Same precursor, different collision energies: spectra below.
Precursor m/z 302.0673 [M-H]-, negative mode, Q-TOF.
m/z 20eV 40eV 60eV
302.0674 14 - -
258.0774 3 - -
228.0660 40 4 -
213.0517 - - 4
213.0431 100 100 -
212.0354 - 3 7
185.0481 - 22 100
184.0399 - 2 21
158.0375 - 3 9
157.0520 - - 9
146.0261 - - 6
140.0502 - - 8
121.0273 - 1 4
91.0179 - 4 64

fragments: 228.0660 C13H10NO3-; 213.0431 C12H7NO3-; 91.0179 C6H3O-
formula: C15H13NO6
smiles: Cc1oc(CNC(=O)c2cccc3c2OCO3)cc1C(=O)O
